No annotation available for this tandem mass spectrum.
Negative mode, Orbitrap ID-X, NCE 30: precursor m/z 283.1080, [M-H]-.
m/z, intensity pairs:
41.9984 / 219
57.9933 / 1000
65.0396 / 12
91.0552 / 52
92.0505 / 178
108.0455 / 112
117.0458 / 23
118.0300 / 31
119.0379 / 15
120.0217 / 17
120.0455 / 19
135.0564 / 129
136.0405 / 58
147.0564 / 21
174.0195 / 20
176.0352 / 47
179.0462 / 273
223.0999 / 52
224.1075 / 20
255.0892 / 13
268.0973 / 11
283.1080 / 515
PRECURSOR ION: C16H15N2O3-
FORMULA: C16H16N2O3
CLASS: Benzoic acids and derivatives
SMILES: O=C(NO)c1cccc(C(=O)NCCc2ccccc2)c1
